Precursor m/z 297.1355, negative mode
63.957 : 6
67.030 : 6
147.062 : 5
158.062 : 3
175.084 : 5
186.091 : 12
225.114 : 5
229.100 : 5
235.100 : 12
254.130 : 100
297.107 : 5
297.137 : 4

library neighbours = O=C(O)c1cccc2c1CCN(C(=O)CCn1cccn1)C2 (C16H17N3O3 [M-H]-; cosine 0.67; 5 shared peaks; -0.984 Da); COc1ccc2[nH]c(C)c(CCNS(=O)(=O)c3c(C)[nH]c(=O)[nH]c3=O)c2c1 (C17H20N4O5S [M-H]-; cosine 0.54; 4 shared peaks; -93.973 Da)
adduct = [M-H]-
formula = C16H18N4O2
fragments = 254.130 C15H16N3O-, 235.100 C14H11N4-, 229.100 C13H13N2O2-, 225.114 C13H13N4-, 186.091 C12H12NO-, 158.062 C10H8NO-, 67.030 C3H3N2-
rdbe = 10
groups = amide; benzene ring; pyrazole
smiles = NC(=O)C1c2ccccc2CCN1C(=O)CCn1cccn1
name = 2-[3-(1H-pyrazol-1-yl)propanoyl]-1,2,3,4-tetrahydroisoquinoline-1-carboxamide
instrument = Bruker timsTOF Pro 2
collision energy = 20 eV
ccs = 180.3
